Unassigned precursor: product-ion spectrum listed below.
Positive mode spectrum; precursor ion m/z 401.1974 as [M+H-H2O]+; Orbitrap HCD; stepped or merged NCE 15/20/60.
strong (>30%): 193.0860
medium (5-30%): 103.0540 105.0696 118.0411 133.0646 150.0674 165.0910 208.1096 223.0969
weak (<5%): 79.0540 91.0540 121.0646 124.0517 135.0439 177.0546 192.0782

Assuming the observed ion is [M+H-H2O]+, M is 401.1974 + 17.0033 = 418.2007 Da.
Entry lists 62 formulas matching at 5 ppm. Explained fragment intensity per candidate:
C20H31FO8 +0.9 ppm, 100%
C16H30N6O5S +2.0 ppm, 100%
C23H30O7 +3.7 ppm, 100%
Tie-break: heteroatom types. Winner C23H30O7 (+3.7 ppm, RDBE 9); runner-up C20H31FO8 needs more element kinds.
Which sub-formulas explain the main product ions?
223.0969 C12H15O4+, loss of C11H14O2
208.1096 C12H16O3+, loss of C11H13O3
193.0860 C11H13O3+, loss of C12H16O3
165.0910 C10H13O2+, loss of C13H16O4
150.0674 C9H10O2+, loss of C14H19O4
133.0646 C9H9O+, loss of C14H20O5
118.0411 C8H6O+, loss of C15H23O5
105.0696 C8H9+, loss of C15H20O6
103.0540 C8H7+, loss of C15H22O6
Fragments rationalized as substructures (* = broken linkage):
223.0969 *C(C)C(O)c1cc(OC)c(OC)c(OC)c1
208.1096 *C(C)C(*)c1cc(OC)c(OC)c(OC)c1
193.0860 *Oc1c(OC)cc(CC=C)cc1OC
150.0674 *Cc1cc(OC)c(*)c(OC)c1
Thus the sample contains 2-(4-Allyl-2,6-dimethoxyphenoxy)-1-(3,4,5-trimethoxyphenyl)-1-propanol (C23H30O7), drawn as C=CCc1cc(OC)c(OC(C)C(O)c2cc(OC)c(OC)c(OC)c2)c(OC)c1.
Assign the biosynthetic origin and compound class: Shikimates and Phenylpropanoids > Lignans
